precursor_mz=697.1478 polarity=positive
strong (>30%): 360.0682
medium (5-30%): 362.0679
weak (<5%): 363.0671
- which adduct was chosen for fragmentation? [2M+Na]+
- Which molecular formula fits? C16H16FNO4S
- MS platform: Bruker timsTOF Pro 2
- CE: 20/40/60 eV combined
- CCS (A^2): 262.5
